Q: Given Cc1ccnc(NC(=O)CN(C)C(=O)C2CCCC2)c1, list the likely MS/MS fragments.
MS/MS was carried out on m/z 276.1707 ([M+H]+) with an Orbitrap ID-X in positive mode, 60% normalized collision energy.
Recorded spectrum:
41.0384 6
44.0493 49
69.0696 100
97.0645 6
109.0757 36
121.0758 7
149.0708 10
168.1020 13
